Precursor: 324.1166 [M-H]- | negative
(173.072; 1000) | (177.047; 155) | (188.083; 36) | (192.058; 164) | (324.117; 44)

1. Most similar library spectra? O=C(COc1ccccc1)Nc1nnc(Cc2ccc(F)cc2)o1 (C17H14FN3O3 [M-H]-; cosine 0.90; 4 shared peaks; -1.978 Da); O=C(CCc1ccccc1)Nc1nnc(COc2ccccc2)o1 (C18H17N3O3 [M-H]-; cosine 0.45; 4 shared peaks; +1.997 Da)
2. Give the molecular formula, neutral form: C18H16FN3O2
3. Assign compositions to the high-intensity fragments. 192.058 C9H7FN3O-, 188.083 C10H10N3O-, 177.047 C9H6FN2O-
4. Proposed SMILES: Cc1ccc(CC(=O)Nc2nnc(Cc3ccc(F)cc3)o2)cc1
5. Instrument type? Orbitrap ID-X
6. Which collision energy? NCE 30
